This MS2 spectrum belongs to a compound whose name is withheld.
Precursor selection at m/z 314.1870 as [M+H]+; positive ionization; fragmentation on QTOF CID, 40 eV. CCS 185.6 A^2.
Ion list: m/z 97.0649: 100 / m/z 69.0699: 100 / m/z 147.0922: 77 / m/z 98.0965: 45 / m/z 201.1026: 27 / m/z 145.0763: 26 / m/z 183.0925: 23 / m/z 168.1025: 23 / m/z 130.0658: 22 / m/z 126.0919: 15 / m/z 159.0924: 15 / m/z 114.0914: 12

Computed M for [M+H]+: 314.1870 - 1.0073 = 313.1797
Formula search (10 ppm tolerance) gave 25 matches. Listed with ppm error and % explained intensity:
C18H23N3O2 +2.2 ppm, 100%
C8H21F2N9O2 +3.5 ppm, 100%
C11H20FN9O +7.1 ppm, 95%
Tied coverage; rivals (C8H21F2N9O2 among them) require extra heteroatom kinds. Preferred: C18H23N3O2, +2.2 ppm, RDBE 9.
What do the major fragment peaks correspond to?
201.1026 C12H13N2O+, loss of C6H11NO
183.0925 C12H11N2+, loss of C6H13NO2
168.1025 C9H14NO2+, loss of C9H10N2
147.0922 C9H11N2+, loss of C9H13NO2
145.0763 C9H9N2+, loss of C9H15NO2
130.0658 C9H8N+, loss of C9H16N2O2
98.0965 C6H12N+, loss of C12H12N2O2
97.0649 C6H9O+, loss of C12H15N3O
69.0699 C5H9+, loss of C13H15N3O2
Assigned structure Cc1cc2cc(NC(=O)CCNC(=O)C3CCCC3)ccc2[nH]1; molecular formula C18H23N3O2.
